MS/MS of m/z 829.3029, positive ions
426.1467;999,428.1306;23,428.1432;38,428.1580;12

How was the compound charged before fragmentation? [2M+Na]+. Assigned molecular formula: C20H25N3O4S. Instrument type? Bruker timsTOF Pro 2. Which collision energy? 40 eV. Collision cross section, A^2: 264.8.
